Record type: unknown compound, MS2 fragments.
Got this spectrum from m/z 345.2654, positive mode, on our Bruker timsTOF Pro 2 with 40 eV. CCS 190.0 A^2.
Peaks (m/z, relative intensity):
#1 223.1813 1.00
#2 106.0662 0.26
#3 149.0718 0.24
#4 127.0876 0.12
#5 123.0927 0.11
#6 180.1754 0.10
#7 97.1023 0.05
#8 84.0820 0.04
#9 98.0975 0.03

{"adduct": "[M+H]+", "formula": "C20H32N4O", "smiles": "Cc1cccnc1CNC(=O)NC1CCN(CC2CCCCC2)CC1", "name": "1-[1-(cyclohexylmethyl)piperidin-4-yl]-3-[(3-methylpyridin-2-yl)methyl]urea"}
